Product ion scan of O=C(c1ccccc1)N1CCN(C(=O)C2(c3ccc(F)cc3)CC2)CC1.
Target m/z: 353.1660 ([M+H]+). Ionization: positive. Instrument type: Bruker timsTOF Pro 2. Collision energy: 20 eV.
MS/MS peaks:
(105.0342 19) (135.0612 100) (163.0561 31)
(191.1185 2) (353.1668 30)
